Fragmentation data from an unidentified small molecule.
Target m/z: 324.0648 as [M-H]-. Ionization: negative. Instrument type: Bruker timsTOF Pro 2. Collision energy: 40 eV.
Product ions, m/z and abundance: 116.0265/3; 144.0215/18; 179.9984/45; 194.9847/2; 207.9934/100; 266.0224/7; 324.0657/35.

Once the [M-H]- adduct is accounted for, M = 324.0648 + 1.0073 = 325.0721 Da.
The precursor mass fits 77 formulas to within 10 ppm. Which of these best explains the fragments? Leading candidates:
C15H16ClNO5 +1.2 ppm, 100%
C14H16NO6P +1.7 ppm, 100%
C9H11F4N7S -3.7 ppm, 100%
C15H16ClNO5 and C14H16NO6P explain the fragments about equally well. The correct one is C15H16ClNO5 (+1.2 ppm, RDBE 8).
Peak-by-peak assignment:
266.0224 C12H9ClNO4-, loss of C3H6O
179.9984 C9H5ClO2-, loss of C6H10NO3
Which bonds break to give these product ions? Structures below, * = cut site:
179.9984 *c1cc2oc(=O)cc(*)c2cc1Cl
Annotated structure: 6-chloro-7-hydroxy-4-{[(2S,4S)-4-hydroxy-2-(hydroxymethyl)pyrrolidin-1-yl]methyl}-2H-chromen-2-one (C15H16ClNO5), O=c1cc(CN2CC(O)CC2CO)c2cc(Cl)c(O)cc2o1
